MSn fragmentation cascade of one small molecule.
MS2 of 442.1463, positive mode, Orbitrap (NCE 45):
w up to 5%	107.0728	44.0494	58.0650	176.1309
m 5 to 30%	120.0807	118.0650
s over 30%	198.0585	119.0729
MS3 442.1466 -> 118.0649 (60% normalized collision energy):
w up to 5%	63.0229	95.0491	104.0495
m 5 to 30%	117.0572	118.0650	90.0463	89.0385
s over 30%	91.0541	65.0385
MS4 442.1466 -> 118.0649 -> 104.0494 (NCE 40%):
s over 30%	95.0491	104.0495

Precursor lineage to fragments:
C19H28N3O5S2+ -(C11H20N2O5S2)-> C8H8N+ -(CH2)-> C7H6N+
Adduct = [M+H]+
Formula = C19H27N3O5S2
Name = Dofetilide
Smiles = CN(CCOc1ccc(NS(C)(=O)=O)cc1)CCc1ccc(NS(C)(=O)=O)cc1
